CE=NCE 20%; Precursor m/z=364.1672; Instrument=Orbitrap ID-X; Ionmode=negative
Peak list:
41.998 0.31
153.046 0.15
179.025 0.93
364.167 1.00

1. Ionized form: [M-H]-
2. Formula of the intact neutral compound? C18H24FN3O4
3. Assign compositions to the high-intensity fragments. 41.998 CNO-
4. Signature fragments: 41.998 = cyanate
5. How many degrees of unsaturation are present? 8
6. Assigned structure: OC1CCCCC1C1COCCN1C(=O)Nc1ccc(F)c(C(N)=O)c1
